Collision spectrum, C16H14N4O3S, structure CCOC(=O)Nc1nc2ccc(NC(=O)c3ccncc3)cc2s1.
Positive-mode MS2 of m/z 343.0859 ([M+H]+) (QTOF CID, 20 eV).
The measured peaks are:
DOMINANT (>30%) | 271.065 [C13H11N4OS+] 297.045 [C14H9N4O2S+] 343.085 [C16H15N4O3S+]
INTERMEDIATE (5-30%) | 315.054 [C14H11N4O3S+]
